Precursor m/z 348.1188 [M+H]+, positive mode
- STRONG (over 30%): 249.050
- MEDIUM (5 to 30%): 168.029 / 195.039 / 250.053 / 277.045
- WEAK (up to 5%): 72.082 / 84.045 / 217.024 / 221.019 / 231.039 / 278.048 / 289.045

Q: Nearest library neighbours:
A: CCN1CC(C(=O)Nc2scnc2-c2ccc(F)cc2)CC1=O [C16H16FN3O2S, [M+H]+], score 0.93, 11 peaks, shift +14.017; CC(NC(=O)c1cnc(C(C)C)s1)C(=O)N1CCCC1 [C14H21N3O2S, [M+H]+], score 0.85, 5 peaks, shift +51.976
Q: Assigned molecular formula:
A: C17H18FN3O2S
Q: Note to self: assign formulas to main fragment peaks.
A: 289.045 C14H10FN2O2S+, 277.045 C13H10FN2O2S+, 249.050 C12H10FN2OS+, 231.039 C12H8FN2S+, 221.019 C10H6FN2OS+, 217.024 C11H6FN2S+, 195.039 C9H8FN2S+, 72.082 C4H10N+
Q: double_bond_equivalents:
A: 10
Q: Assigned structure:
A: CC(C)N1CC(C(=O)Nc2scnc2-c2ccc(F)cc2)CC1=O
Q: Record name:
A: N-[4-(4-fluorophenyl)-1,3-thiazol-5-yl]-5-oxo-1-(propan-2-yl)pyrrolidine-3-carboxamide
Q: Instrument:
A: Bruker timsTOF Pro 2
Q: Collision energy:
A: 40 eV
Q: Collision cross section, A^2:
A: 176.6
